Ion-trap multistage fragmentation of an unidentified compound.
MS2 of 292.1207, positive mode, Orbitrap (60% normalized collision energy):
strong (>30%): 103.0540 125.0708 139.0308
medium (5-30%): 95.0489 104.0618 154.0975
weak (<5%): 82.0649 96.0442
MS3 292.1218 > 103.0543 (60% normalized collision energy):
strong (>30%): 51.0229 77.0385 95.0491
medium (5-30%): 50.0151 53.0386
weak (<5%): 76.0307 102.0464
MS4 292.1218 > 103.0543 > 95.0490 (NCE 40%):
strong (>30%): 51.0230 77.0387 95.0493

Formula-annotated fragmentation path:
C15H19ClN3O+ -(C7H12ClN3O)-> C8H7+
Adduct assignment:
[M+H]+
Neutral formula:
C15H18ClN3O
Structure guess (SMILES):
CC(c1ccc(Cl)cc1)N1CCc2c(n(C)[nH]c2=O)C1
